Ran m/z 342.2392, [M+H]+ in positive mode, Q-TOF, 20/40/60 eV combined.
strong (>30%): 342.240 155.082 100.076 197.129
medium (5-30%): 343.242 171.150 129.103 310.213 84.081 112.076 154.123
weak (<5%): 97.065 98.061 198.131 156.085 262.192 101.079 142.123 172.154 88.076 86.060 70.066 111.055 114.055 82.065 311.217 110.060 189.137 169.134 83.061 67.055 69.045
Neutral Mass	341.2315
Precursor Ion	C17H32N3O4+
Fragments	197.129 C10H17N2O2+; 171.150 C9H19N2O+; 155.082 C7H11N2O2+; 129.103 C6H13N2O+; 100.076 C5H10NO+
Diagnostic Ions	100.076 = methylene-morpholinium
Formula	C17H31N3O4
Rdbe	4
Groups	methoxy, tertiary amine, urea, morpholine, pyrrolidine
Smiles	COC1COCCC1CNC(=O)N1CC(C)C(N2CCOCC2)C1
